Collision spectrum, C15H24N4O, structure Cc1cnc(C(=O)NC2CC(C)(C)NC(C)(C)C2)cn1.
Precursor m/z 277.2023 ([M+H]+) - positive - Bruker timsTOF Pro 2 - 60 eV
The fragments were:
Peak m/z     Height %     label
66.034       4            C4H4N+
77.039       2
79.054       6            C6H7+
81.070       16           C6H9+
91.054       2
93.045       100          C5H5N2+
121.041      3            C6H5N2O+
159.092      3
186.103      4            C11H12N3+
Collision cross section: 167.2
